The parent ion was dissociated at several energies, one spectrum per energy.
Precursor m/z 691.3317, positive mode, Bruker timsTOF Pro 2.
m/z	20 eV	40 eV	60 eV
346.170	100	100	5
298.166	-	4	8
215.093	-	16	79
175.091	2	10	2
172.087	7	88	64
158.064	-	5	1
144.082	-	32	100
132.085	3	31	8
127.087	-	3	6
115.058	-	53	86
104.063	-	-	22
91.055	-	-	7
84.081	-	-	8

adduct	[2M+H]+
fragments	346.170 C17H24N5OS+, 215.093 C11H11N4O+, 175.091 C7H15N2OS+, 172.087 C10H10N3+, 132.085 C6H14NS+, 115.058 C6H11S+, 104.063 C8H8+
formula	C17H23N5OS
name	3-{[1-(methylsulfanyl)cyclobutyl]methyl}-1-{1-[4-(1H-1,2,3-triazol-1-yl)phenyl]ethyl}urea
smiles	CSC1(CNC(=O)NC(C)c2ccc(-n3ccnn3)cc2)CCC1
